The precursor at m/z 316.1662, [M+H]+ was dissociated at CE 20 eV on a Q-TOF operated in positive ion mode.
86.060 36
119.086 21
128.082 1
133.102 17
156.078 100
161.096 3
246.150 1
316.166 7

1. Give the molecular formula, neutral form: C17H21N3O3
2. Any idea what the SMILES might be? CCc1ccc(CCC(=O)N2CCOCC2c2ncon2)cc1
